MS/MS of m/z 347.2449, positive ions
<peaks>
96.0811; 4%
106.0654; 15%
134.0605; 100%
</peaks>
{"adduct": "[M+H]+", "neutral_mass": "346.2369", "formula": "C19H30N4O2", "precursor_ion": "C19H31N4O2+", "fragments": "134.0605 C8H8NO+; 106.0654 C7H8N+; 96.0811 C6H10N+", "smiles": "CCN(CC)C(=O)CN1CCC(NC(=O)CCc2ccccn2)CC1", "instrument": "Bruker timsTOF Pro 2", "collision_energy": "40 eV", "ccs": "189.5"}
